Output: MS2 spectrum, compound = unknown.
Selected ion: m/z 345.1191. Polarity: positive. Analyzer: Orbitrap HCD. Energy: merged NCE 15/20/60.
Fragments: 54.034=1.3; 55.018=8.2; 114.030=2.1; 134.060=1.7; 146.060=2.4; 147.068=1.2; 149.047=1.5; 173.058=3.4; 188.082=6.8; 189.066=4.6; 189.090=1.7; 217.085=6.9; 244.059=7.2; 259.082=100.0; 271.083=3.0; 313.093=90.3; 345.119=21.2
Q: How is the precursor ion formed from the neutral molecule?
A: [M+H]+
Q: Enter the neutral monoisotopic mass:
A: 344.1121
Q: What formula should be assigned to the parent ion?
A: C16H17N4O5+
Q: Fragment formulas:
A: 313.093 C15H13N4O4+; 271.083 C13H11N4O3+; 259.082 C12H11N4O3+; 55.018 C3H3O+
Q: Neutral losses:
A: CH4O (methanol) to 313.093, C3H6O2 (C3H6O2 (methyl acetate or propionic acid)) to 271.083
Q: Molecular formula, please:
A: C16H16N4O5
Q: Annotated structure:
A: COC(=O)CCn1nc2c(=O)n(-c3ccc(OC)cc3)ccn2c1=O
Q: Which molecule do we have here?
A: methyl 3-[7-(4-methoxyphenyl)-3,8-dioxo-2H,3H,7H,8H-[1,2,4]triazolo[4,3-a]pyrazin-2-yl]propanoate
